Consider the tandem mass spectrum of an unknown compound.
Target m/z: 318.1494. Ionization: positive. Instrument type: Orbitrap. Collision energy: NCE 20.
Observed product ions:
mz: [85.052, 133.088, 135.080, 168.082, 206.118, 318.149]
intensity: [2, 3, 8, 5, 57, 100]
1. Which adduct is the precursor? [M+H]+
2. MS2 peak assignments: 206.118 C12H16NO2+; 168.082 C9H11FNO+; 135.080 C9H11O+; 133.088 C9H11N+
3. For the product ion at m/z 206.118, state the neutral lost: C6H5FO
4. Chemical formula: C18H20FNO3
5. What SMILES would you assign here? Cc1cc(C)cc(OCC(=O)NCCOc2ccc(F)cc2)c1
